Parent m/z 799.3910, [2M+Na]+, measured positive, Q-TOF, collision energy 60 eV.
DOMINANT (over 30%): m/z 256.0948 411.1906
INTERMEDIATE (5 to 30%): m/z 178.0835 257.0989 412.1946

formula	C21H28N2O5
precursor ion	C42H56N4NaO10+
smiles	Cc1cccc(N2CC(C(=O)N(CCC(=O)O)C3CCOCC3)CC2=O)c1C
name	3-{1-[1-(2,3-dimethylphenyl)-5-oxopyrrolidin-3-yl]-N-(oxan-4-yl)formamido}propanoic acid
